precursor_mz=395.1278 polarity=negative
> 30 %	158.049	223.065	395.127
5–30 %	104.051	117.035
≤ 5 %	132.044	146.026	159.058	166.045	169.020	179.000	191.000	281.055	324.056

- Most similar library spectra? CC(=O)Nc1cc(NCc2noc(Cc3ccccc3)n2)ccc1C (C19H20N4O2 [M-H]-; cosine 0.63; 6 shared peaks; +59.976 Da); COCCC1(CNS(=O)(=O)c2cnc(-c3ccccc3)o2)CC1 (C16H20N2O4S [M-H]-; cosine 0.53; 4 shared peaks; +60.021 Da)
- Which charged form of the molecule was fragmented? [M-H]-
- Neutral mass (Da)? 396.1353
- Write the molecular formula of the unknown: C21H21ClN4O2
- Formula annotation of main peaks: 223.065 C11H12ClN2O-; 169.020 C7H6ClN2O-; 104.051 C7H6N-
- RDBE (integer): 13
- Identify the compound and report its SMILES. O=C(c1ccc(Cl)cc1NCc1noc(Cc2ccccc2)n1)N1CCCC1
- Identify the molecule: N-[(5-benzyl-1,2,4-oxadiazol-3-yl)methyl]-5-chloro-2-(pyrrolidine-1-carbonyl)aniline
- Which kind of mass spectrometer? Bruker timsTOF Pro 2
- Energy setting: stepped 20/40/60 eV
- Collision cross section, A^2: 191.1
